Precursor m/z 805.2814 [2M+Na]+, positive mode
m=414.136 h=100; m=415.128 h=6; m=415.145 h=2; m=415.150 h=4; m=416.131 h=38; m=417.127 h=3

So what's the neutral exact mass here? 391.1463
What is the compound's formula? C20H23ClFN3O2
How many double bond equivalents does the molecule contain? 10
Instrument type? Bruker timsTOF Pro 2
CE: stepped 20/40/60 eV
CCS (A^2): 278.6
